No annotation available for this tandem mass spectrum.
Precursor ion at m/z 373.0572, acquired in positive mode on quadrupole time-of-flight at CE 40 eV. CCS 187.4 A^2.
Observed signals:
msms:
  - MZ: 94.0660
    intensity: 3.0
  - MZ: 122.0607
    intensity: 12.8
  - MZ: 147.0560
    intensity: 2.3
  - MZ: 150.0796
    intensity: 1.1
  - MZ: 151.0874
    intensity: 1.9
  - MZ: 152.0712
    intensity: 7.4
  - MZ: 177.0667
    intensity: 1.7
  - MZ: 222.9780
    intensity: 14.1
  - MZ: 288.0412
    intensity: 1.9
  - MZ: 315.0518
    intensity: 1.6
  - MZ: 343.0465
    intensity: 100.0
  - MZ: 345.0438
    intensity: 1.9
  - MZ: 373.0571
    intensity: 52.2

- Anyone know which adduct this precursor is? [M+H]+
- Uncharged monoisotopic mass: 372.0489
- What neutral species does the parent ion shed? CH2O (formaldehyde) to 343.0465
- Anyone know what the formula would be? C16H12ClF3N2O3
- What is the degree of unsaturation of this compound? 10
- Tentative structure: C1OCCc2ncc(NC(=O)c3ccc(OC(F)(F)F)c(Cl)c3)cc21
